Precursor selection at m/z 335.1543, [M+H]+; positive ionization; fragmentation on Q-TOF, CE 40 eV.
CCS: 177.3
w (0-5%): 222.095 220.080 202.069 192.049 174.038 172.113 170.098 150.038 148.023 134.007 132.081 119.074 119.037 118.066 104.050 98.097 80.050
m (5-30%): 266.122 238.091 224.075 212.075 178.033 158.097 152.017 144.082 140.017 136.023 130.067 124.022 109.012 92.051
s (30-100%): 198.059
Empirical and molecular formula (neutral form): C16H22N4O2S. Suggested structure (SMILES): CCS(=O)(=O)c1ccccc1N1CCC(Cn2ccnn2)CC1.
